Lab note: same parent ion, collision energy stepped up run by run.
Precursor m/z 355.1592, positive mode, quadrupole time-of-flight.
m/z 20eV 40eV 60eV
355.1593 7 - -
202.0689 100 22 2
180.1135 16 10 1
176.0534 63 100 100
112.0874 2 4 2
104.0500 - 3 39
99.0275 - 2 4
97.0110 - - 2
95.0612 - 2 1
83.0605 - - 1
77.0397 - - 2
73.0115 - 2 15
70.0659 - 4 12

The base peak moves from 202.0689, C12H12NS+, at the lowest energy to 176.0534, C10H10NS+, at the highest.
Adduct	[M+H]+
Fragments	202.0689 C12H12NS+; 180.1135 C9H14N3O+; 176.0534 C10H10NS+; 70.0659 C4H8N+
Formula	C19H22N4OS
Smiles	Cc1nc(-c2ccccc2)sc1C(C)N(C)Cc1noc(C2CC2)n1
